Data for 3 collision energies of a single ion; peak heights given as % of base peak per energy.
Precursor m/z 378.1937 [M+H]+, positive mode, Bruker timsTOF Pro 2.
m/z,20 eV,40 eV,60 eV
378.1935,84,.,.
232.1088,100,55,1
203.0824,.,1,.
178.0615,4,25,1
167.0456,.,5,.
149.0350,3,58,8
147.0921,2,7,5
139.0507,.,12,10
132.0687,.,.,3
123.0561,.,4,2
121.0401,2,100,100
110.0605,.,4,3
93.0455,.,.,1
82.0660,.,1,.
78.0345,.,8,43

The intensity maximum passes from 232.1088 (C12H14N3O2+) at low energy to 121.0401 (C6H5N2O+) at high energy.
formula	C21H23N5O2
smiles	CCc1nc2ccccc2n1C1CCCN(C(=O)c2ccc(C(N)=O)cn2)C1
